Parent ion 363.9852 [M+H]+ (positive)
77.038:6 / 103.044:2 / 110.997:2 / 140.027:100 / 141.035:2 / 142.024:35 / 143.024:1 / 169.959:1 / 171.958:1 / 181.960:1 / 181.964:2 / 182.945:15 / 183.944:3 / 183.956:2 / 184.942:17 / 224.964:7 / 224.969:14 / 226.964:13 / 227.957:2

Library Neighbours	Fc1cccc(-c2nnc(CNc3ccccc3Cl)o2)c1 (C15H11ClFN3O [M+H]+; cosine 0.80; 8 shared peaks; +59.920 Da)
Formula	C15H11BrClN3O
Groups	aniline nitrogen, benzene ring, aryl chloride, aryl bromide
Name	N-{[5-(2-bromophenyl)-1,3,4-oxadiazol-2-yl]methyl}-2-chloroaniline
Smiles	c1ccc(NCc2nnc(-c3ccccc3Br)o2)c(Cl)c1
Instrument	Bruker timsTOF Pro 2
Collision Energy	40 eV
Ccs	168.8
